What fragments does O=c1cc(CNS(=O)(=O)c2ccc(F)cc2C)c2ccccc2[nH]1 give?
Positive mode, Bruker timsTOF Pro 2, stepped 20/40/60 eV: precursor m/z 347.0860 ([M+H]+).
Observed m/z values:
```text
[109.045, 12];
[118.065, 6];
[128.050, 19];
[130.066, 10];
[145.053, 3];
[145.076, 7];
[146.061, 5];
[155.061, 22];
[172.064, 6];
[173.007, 2];
[173.072, 66];
[347.087, 100]
```
